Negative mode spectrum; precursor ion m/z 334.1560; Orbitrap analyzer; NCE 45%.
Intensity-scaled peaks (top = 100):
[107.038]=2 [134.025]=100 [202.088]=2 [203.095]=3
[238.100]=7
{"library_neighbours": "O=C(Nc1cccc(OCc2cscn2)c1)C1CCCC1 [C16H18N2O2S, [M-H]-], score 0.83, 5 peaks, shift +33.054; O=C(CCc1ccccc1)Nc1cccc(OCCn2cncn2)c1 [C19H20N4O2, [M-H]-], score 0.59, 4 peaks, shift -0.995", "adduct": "[M-H]-", "formula": "C20H21N3O2", "fragments": "238.100 C14H12N3O-; 134.025 C7H4NO2-", "smiles": "O=C(Nc1cccc(OCc2cn3ccccc3n2)c1)C1CCCC1"}
